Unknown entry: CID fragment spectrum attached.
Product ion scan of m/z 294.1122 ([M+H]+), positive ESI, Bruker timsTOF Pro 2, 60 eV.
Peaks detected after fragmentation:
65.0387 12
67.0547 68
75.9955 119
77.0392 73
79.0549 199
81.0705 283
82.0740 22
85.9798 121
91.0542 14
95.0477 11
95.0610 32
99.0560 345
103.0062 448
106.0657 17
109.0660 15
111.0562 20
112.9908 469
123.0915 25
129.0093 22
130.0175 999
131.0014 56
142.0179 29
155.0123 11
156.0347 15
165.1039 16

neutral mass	293.1043
precursor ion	C13H17ClN5O+
fragments	130.0175 C4H5ClN3+, 112.9908 C4H2ClN2+, 99.0560 C4H7N2O+, 95.0610 C5H7N2+, 81.0705 C6H9+, 79.0549 C6H7+, 77.0392 C6H5+, 67.0547 C5H7+
formula	C13H16ClN5O
rdbe	8
groups	aniline nitrogen, pyrimidine, aryl chloride
smiles	Cc1nnc(CC2CCC(Nc3ncc(Cl)cn3)C2)o1
name	5-chloro-N-[(1S,3R)-3-[(5-methyl-1,3,4-oxadiazol-2-yl)methyl]cyclopentyl]pyrimidin-2-amine
